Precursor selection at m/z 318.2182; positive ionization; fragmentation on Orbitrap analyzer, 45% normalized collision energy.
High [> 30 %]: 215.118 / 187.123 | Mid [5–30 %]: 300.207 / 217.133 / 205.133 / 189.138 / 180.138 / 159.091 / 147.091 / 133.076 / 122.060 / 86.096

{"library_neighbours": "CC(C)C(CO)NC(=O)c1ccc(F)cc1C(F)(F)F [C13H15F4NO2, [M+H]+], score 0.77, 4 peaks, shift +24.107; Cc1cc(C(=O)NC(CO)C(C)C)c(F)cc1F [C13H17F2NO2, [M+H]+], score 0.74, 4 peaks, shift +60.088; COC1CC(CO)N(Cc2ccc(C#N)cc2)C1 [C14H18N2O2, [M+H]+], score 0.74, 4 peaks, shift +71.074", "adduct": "[M+H]+", "formula": "C18H27N3O2", "fragments": "300.207 C18H26N3O+; 215.118 C13H15N2O+; 187.123 C12H15N2+", "neutral_losses": "H2O (water) to 300.207", "smiles": "CC(O)c1cccc(N2CCC(C(=O)N3CCCCC3)CC2)n1"}
